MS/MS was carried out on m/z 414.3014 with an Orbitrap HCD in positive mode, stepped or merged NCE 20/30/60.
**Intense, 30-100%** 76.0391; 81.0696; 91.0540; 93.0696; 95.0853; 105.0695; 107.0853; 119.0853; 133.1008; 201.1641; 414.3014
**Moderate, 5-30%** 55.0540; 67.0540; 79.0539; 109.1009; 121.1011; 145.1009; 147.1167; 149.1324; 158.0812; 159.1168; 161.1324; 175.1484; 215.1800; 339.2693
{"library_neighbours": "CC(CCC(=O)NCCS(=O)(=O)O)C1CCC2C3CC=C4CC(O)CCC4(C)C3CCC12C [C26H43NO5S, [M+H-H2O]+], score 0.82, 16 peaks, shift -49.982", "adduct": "[M+H-2H2O]+", "neutral_mass": "449.3141", "formula": "C26H43NO5", "fragments": "119.0853 C9H11+; 107.0853 C8H11+; 76.0391 C2H6NO2+", "np_class": "Terpenoids > Steroids", "smiles": "O=C(CCC(C)C1CCC2C3C(O)CC4CC(O)CCC4(C)C3CCC12C)NCC(=O)O", "main_family": "Hominidae"}
